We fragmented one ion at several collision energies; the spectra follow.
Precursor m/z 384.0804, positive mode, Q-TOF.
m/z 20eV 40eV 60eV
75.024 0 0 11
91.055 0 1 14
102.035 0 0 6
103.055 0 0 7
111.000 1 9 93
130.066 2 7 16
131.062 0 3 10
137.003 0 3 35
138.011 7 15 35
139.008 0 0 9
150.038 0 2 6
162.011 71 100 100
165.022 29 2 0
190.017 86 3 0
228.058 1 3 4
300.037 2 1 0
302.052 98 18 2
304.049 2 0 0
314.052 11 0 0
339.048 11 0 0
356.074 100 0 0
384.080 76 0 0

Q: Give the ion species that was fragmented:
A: [M+H]+
Q: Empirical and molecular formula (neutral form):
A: C17H14ClN7S
Q: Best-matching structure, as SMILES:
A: Cc1ccc(-n2c(SCc3nnn[nH]3)nnc2-c2cccc(Cl)c2)cc1
